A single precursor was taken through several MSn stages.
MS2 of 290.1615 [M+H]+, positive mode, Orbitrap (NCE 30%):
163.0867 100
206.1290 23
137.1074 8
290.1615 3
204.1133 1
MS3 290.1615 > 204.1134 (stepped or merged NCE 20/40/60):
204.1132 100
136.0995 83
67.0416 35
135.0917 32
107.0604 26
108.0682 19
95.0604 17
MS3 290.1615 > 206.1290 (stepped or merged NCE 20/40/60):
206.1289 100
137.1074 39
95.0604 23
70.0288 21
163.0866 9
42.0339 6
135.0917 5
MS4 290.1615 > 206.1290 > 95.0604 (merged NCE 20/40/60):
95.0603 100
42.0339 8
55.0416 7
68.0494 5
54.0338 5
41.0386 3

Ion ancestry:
C14H20N5O2+ -(C3H6N2O)-> C11H14N3O+
C14H20N5O2+ -(C3H4N2O)-> C11H16N3O+ -(C6H9NO)-> C5H7N2+
Q: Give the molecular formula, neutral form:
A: C14H19N5O2
Q: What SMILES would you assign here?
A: Cc1noc(C(C)NC(=O)c2c3c(nn2C)CCCC3)n1
